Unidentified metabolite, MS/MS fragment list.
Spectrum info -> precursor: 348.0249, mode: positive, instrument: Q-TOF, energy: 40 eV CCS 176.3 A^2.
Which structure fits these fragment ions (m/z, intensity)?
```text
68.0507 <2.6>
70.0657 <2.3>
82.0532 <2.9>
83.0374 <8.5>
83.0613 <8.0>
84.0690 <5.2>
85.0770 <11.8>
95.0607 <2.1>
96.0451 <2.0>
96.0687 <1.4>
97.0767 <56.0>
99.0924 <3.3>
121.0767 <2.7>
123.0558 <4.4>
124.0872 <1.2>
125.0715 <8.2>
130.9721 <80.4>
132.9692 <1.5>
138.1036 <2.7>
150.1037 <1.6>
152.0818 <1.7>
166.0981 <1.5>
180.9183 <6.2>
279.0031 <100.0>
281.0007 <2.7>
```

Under [M+H]+, neutral M equals 348.0249 - 1.0073 = 347.0176 Da.
Exam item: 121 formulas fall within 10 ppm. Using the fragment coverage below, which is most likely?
C9H15ClFN3O4S2 -0.1 ppm, 100%
C8H15FN3O5PS2 +0.4 ppm, 100%
C10H14Cl2F2N3O2P +2.2 ppm, 100%
C12H14ClN3O3S2 +3.2 ppm, 100%
Coverage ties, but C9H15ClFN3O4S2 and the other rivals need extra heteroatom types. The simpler C12H14ClN3O3S2 is right (+3.2 ppm; RDBE 7).
Interpretation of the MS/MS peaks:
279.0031 C9H12ClN2O2S2+, loss of C3H3NO
180.9183 C4H2ClO2S2+, loss of C8H13N3O
125.0715 C6H9N2O+, loss of C6H6ClNO2S2
97.0767 C5H9N2+, loss of C7H6ClNO3S2
85.0770 C4H9N2+, loss of C8H6ClNO3S2
83.0613 C4H7N2+, loss of C8H8ClNO3S2
83.0374 C4H5NO+, loss of C8H10ClN2O2S2
Proposed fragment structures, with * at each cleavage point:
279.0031 *CN1CCN(S(=O)(=O)c2ccc(Cl)s2)CC1
180.9183 *S(=O)(=O)c1ccc(Cl)s1
97.0767 *CN1CCN(*)CC1
85.0770 *N1CCN(*)CC1
Formula C12H14ClN3O3S2 - structure O=S(=O)(c1ccc(Cl)s1)N1CCN(Cc2ccon2)CC1.
